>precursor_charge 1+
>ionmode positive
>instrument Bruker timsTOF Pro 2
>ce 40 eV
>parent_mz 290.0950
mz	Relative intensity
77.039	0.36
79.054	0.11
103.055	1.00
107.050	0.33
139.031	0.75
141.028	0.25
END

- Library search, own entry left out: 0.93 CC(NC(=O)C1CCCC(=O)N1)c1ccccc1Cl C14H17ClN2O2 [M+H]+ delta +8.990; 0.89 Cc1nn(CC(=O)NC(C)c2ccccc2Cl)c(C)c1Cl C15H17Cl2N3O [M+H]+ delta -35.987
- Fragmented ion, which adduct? [M+H]+
- Proposed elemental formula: C16H16ClNO2
- Neutral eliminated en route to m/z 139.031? C8H9NO2
- Deduced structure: CC(NC(=O)COc1ccccc1)c1ccccc1Cl
- Exam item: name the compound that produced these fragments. N-[1-(2-chlorophenyl)ethyl]-2-phenoxyacetamide
